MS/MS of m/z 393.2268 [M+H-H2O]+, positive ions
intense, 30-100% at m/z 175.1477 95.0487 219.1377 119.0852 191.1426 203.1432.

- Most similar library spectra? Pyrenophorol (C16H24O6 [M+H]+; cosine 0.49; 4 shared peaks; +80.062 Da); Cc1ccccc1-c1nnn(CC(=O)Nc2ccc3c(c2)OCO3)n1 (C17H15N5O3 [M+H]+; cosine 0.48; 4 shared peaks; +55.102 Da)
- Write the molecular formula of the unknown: C22H34O7
- Molecular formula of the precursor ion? C22H33O6+
- Annotate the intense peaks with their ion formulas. 219.1377 C14H19O2+, 203.1432 C14H19O+, 191.1426 C13H19O+, 119.0852 C9H11+, 95.0487 C6H7O+
- Give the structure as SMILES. C=CC1(C)CC(=O)C2(O)C(C)(O1)C(O)C(OC(C)=O)C1C(C)(C)CCC(O)C12C
- Compound: Isoforskolin
- Source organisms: Excoecaria cochinchinensis
- MS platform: Orbitrap ID-X
- CE: NCE 20%
